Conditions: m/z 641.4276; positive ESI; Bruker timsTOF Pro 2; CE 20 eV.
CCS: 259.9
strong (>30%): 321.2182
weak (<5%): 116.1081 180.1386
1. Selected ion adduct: [2M+H]+
2. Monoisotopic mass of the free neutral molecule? 320.2100
3. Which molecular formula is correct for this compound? C18H28N2O3
4. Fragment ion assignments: 321.2182 C18H29N2O3+
5. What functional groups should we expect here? alcohol; urea; benzene ring
6. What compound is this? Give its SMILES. C(Cc1ccc(OC(C)C)cc1)NC(=O)NC1CCC(CO)C1
